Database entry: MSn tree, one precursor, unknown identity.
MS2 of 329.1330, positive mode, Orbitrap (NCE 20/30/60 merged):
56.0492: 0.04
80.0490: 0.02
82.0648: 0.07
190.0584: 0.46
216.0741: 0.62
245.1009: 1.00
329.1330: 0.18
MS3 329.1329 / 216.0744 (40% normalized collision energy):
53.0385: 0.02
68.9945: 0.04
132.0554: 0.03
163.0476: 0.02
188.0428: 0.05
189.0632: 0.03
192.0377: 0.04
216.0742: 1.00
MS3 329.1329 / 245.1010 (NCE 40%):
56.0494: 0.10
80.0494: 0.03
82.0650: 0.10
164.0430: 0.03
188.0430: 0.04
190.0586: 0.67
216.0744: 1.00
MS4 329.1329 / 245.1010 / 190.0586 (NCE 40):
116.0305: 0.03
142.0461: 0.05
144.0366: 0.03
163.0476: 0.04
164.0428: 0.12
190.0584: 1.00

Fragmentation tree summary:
C13H16F3N6O+, minus C4H7N3O gives C9H9F3N3+
C13H16F3N6O+, minus C3H4N2O gives C10H12F3N4+, minus C3H5N gives C7H7F3N3+
{"adduct": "[M+H]+", "formula": "C13H15F3N6O", "smiles": "Cc1nnc(CN2CCN(c3ccc(C(F)(F)F)nn3)CC2)o1"}
